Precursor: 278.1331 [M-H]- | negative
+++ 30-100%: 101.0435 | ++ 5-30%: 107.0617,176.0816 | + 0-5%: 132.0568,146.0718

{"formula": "C14H21N3OS", "fragments": "176.0816 C9H10N3O-; 132.0568 C7H6N3-; 107.0617 C6H7N2-; 101.0435 C5H9S-", "smiles": "c1c(C(=O)NCCSC2CCCC2)n[nH]c1C1CC1", "instrument": "Bruker timsTOF Pro 2", "collision_energy": "40 eV", "ccs": "168.3"}
